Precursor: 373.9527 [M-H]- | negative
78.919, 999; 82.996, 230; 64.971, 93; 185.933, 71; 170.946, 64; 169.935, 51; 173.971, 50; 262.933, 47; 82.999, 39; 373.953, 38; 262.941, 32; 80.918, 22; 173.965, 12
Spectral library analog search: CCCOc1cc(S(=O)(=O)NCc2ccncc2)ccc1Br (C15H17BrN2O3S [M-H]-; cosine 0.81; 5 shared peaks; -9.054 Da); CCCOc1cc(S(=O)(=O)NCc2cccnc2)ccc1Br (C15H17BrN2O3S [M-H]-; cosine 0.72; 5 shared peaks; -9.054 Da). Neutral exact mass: 374.9598. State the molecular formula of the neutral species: C13H14BrNO3S2. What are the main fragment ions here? 170.946 C6H4BrO-; 82.996 C4H3S-; 78.919 Br-; 64.971 HO2S-. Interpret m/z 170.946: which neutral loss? C7H9NO2S2. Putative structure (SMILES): c1csc(CNS(=O)(=O)c2ccc(Br)c(OCC)c2)c1. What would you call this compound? 4-bromo-3-ethoxy-N-[(thiophen-2-yl)methyl]benzene-1-sulfonamide. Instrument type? Bruker timsTOF Pro 2. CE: 40 eV. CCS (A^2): 175.4.
